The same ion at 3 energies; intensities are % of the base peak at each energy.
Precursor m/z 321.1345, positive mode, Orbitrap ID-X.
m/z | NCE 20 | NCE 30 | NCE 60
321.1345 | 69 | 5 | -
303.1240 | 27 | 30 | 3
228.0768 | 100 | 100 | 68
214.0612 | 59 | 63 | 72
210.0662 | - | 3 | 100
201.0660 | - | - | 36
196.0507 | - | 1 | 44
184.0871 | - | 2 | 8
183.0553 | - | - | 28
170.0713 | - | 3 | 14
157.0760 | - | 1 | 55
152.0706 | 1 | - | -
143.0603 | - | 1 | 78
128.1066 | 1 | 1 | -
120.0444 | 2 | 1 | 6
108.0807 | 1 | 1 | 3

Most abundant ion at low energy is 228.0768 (C12H10N3O2+); at high energy it is 210.0662 (C12H8N3O+).
Adduct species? [M+H]+. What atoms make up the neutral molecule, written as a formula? C18H16N4O2. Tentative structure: Cc1ccc(NC(=O)c2[nH]cnc2C(=O)Nc2ccccc2)cc1.
